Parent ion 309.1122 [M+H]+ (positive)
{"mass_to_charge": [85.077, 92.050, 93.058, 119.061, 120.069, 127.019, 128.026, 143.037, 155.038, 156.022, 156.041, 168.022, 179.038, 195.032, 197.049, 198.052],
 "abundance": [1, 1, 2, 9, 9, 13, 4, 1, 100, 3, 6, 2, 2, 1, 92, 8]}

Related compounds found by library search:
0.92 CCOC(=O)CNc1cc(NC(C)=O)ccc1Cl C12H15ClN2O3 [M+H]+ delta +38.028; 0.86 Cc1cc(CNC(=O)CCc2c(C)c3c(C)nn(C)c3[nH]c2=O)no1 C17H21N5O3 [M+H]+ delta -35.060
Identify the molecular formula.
C14H17ClN4O2
Name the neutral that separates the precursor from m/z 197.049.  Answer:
C5H8N2O
Write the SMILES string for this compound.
CCCc1noc(CNc2cc(NC(C)=O)ccc2Cl)n1
Instrument:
Bruker timsTOF Pro 2
Energy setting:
40 eV
